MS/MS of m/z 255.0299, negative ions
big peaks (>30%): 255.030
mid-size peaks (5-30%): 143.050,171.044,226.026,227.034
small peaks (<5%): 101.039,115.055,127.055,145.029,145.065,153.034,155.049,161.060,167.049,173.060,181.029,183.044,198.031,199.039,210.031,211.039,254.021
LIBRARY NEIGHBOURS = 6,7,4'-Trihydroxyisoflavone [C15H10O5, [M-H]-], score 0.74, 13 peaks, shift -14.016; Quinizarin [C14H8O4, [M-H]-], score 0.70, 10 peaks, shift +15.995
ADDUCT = [M-H]-
FORMULA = C14H8O5
RDBE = 11
CLASS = Benzenoids / Anthracenes
SMILES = O=C1c2ccccc2C(=O)c2c1cc(O)c(O)c2O
NAME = Anthragallol
MAIN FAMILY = Rubiaceae
INSTRUMENT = Orbitrap ID-X
COLLISION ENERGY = NCE 20/60 merged
